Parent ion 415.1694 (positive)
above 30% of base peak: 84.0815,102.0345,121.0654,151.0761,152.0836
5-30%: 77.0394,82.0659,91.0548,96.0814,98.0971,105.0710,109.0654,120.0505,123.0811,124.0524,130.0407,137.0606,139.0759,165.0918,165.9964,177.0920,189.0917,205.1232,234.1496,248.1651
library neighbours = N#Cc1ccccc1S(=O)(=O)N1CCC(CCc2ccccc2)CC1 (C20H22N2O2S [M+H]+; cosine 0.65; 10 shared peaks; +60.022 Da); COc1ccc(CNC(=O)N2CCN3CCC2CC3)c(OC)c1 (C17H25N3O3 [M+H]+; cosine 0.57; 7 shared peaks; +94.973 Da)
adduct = [M+H]+
neutral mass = 414.1613
formula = C22H26N2O4S
fragments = 152.0836 C9H12O2+; 151.0761 C9H11O2+; 139.0759 C8H11O2+; 130.0407 C9H6O+; 121.0654 C8H9O+; 102.0345 C7H4N+; 84.0815 C5H10N+; 82.0659 C5H8N+
groups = methoxy, nitrile, sulfonamide, benzene ring, piperidine
smiles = C1CN(S(=O)(=O)c2ccc(C#N)cc2)CCC1CCc1cc(OC)cc(OC)c1
instrument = Bruker timsTOF Pro 2
collision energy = 60 eV
ccs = 198.7
